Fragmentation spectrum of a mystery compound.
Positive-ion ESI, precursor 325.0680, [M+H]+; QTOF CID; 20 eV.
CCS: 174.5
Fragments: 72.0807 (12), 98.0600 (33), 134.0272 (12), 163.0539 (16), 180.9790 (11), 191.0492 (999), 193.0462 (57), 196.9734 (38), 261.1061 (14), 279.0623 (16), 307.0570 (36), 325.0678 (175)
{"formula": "C14H16N2O3S2", "smiles": "c12ccccc1cc(S(=O)(=O)NCC(=O)N1CCCC1)s2"}
